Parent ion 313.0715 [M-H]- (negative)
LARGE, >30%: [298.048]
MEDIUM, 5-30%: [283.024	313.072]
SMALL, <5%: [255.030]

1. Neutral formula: C17H14O6
2. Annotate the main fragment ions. 298.048 C16H10O6-; 283.024 C15H7O6-
3. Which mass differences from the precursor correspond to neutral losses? CH3 (a methyl radical) to 298.048
4. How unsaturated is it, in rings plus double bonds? 11
5. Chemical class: Phenylpropanoids and polyketides > Flavonoids
6. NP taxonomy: Shikimates and Phenylpropanoids > Flavonoids > Flavonols
7. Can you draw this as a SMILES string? COc1cc(O)c2c(=O)c(OC)c(-c3ccc(O)cc3)oc2c1
8. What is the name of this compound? Kumatakenin
9. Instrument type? Orbitrap ID-X
10. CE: 30% (normalized)
